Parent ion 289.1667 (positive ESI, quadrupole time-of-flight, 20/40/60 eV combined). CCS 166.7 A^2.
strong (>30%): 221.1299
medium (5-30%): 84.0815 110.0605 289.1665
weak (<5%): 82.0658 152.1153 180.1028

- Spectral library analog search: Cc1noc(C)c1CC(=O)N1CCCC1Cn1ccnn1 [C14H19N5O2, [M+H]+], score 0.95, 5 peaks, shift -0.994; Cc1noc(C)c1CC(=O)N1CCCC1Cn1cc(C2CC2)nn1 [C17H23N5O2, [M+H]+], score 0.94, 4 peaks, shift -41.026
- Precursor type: [M+H]+
- Mass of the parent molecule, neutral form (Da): 288.1586
- Assigned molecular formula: C15H20N4O2
- Functional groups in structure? amide, pyrrolidine, pyrazole
- Structure, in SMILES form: Cc1noc(C)c1CC(=O)N1CCCC1Cn1cccn1
